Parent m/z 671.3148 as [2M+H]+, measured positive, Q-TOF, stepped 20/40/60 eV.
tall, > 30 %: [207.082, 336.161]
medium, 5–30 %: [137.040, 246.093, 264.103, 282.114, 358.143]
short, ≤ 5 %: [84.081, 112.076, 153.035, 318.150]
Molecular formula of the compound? C18H22FNO4
Precursor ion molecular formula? C36H45F2N2O8+
Which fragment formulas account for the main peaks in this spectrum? 336.161 C18H23FNO4+; 207.082 C12H12FO2+; 137.040 C8H6FO+
Can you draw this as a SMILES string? O=C(O)C1CCCN(C(=O)c2ccc(F)c(COCC3CC3)c2)C1
